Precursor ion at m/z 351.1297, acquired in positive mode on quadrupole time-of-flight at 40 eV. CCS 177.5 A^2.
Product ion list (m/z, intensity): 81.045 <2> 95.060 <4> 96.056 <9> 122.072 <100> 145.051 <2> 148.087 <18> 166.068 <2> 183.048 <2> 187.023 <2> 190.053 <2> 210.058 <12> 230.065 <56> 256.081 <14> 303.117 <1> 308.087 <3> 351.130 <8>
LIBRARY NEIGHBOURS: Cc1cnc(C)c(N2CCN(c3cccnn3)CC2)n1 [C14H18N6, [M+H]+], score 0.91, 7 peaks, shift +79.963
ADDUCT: [M+H]+
FORMULA: C14H13F3N8
GROUPS: piperazine; imidazole; pyrimidine; trifluoromethyl
SMILES: FC(F)(F)c1nc(N2CCN(c3cccnn3)CC2)c2nc[nH]c2n1
